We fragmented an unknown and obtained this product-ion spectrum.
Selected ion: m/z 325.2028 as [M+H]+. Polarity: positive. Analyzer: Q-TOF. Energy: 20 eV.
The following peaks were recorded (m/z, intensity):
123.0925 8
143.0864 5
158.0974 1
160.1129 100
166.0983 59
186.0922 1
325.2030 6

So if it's [M+H]+, the molecule itself is 325.2028 - 1.0073 = 324.1955 Da.
How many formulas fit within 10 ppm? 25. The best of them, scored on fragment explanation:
C19H24N4O +1.6 ppm, 100%
C16H25FN4O2 -1.9 ppm, 99%
C9H22F2N10O +2.8 ppm, 66%
C12H21FN10 +6.3 ppm, 66%
C16H28N4OS -8.8 ppm, 99%
Parsimony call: C19H24N4O (+1.6 ppm, RDBE 10) beats C16H25FN4O2, which covers the fragments equally but needs more heteroatom kinds.
With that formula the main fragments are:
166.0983 C8H12N3O+, loss of C11H13N
160.1129 C11H14N+, loss of C8H11N3O
143.0864 C11H11+, loss of C8H14N4O
123.0925 C7H11N2+, loss of C12H14N2O
The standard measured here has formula C19H24N4O and structure Cc1cc(CC(C)NC(=O)N2Cc3ccccc3C3(CC3)C2)n[nH]1.
